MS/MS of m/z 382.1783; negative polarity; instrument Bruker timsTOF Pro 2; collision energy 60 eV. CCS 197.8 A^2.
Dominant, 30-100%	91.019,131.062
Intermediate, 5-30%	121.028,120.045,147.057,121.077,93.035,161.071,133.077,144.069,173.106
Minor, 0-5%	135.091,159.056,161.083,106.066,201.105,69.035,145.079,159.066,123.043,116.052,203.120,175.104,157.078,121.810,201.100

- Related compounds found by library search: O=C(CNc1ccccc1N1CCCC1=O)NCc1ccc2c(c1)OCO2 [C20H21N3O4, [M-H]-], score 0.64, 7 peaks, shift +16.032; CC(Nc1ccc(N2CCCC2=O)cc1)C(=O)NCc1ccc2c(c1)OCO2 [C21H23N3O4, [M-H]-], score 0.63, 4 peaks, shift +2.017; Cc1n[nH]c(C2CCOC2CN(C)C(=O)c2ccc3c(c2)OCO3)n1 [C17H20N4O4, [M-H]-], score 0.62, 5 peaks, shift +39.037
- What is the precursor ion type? [M-H]-
- Formula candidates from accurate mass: C18H32ClF2NOS (-1.4 ppm), C21H25N3O4 (+2.8 ppm), C21H25F4NO (-4.3 ppm), C13H27ClF5N5 (-5.1 ppm), C14H27F6N3S (+6.8 ppm); 66 CHNOPSFCl formulas within 10 ppm
- Provide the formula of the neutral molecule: C21H25N3O4
- Top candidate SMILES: CCCC(=O)Nc1cccc(NCC(=O)NCc2ccc3c(c2)OCO3)c1C
